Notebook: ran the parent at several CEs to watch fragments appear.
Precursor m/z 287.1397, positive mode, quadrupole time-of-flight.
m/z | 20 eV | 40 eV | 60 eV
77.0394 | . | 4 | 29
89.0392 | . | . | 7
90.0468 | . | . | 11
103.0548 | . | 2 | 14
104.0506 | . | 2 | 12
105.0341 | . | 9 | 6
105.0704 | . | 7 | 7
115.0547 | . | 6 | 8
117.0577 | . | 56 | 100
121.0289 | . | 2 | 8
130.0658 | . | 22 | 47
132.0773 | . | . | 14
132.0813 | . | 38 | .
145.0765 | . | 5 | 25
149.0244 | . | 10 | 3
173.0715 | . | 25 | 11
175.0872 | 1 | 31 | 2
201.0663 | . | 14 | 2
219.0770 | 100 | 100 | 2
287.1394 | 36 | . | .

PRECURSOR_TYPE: [M+H]+. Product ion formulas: 219.0770 C11H11N2O3+; 201.0663 C11H9N2O2+; 175.0872 C10H11N2O+; 173.0715 C10H9N2O+; 145.0765 C9H9N2+; 103.0548 C8H7+; 90.0468 C7H6+; 77.0394 C6H5+. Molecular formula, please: C16H18N2O3. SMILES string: c1cc(-n2c(C)c[nH]c2=O)ccc1C(=O)OC1CCCC1.
